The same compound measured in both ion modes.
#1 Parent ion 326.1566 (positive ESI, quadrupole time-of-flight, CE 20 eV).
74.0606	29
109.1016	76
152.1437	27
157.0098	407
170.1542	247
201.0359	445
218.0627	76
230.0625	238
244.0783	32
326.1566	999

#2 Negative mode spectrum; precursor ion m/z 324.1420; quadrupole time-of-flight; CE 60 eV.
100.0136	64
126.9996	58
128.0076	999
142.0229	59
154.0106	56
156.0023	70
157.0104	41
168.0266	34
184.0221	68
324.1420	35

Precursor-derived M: 325.1493 from 326.1566 as [M+H]+; 325.1493 from 324.1420 as [M-H]-.
formula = C17H21F2NO3
fragments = from the [M+H]+ precursor, 230.0625 C10H10F2NO3+, 218.0627 C9H10F2NO3+, 201.0359 C9H7F2O3+, 170.1542 C10H20NO+, 157.0098 C7H3F2O2+
smiles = O=C(c1cc(F)c(O)c(F)c1)N1CCOC(C2CCCCC2)C1
